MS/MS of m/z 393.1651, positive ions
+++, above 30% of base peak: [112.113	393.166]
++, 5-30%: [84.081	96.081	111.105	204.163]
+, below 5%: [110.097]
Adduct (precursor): [M+H]+
Molecular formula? C20H25FN2O3S
Assign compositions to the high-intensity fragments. 112.113 C7H14N+, 111.105 C7H13N+, 96.081 C6H10N+, 84.081 C5H10N+
Key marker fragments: 84.081 = tetrahydropyridinium (piperidine type)
Compound: N-(1-ethylpiperidin-4-yl)-3-fluoro-4-methoxy-N-phenylbenzene-1-sulfonamide
Enter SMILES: CCN1CCC(N(c2ccccc2)S(=O)(=O)c2ccc(OC)c(F)c2)CC1
MS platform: Bruker timsTOF Pro 2
Energy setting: 20/40/60 eV combined
CCS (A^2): 185.4
